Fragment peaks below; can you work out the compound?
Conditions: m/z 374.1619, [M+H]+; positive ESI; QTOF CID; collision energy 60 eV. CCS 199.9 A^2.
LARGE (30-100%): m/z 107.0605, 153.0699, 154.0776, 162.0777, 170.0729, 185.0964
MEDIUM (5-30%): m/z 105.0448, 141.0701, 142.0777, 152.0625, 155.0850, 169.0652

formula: C21H19N5O2
groups: amide, methoxy, benzene ring, pyridine
smiles: COc1ccc2cc(C(C)C(=O)Nc3nnc(-c4ccccn4)[nH]3)ccc2c1
